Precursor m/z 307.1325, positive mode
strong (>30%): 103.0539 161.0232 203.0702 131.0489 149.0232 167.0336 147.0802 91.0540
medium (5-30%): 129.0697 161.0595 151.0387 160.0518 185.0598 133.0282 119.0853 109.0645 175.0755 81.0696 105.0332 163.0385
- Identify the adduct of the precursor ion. [M+H]+
- Formulas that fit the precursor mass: C10H16F2N6O3 (+0.1 ppm), C20H18O3 (-1.2 ppm), C14H19N4O2P (+2.2 ppm), C9H20F2N2O7 (+4.5 ppm); 21 CHNOPSFCl formulas within 5 ppm
- Which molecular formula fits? C20H18O3
- Diagnostic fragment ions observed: 91.0540 = benzyl/tropylium
- Class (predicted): Phenylpropanoids and polyketides > Linear 1,3-diarylpropanoids > Chalcones and dihydrochalcones
- From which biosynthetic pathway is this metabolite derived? Shikimates and Phenylpropanoids > Flavonoids > Chalcones
- Structural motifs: ketone; phenol; benzene ring
- Name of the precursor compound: lonchocarpin
- Structure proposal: CC1(C)C=Cc2c(ccc(C(=O)C=Cc3ccccc3)c2O)O1
- In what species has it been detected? Pongamia pinnata, Lonchocarpus sericeus, Lonchocarpus guatemalensis, among others
- MS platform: Orbitrap ID-X
- Collision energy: NCE 60
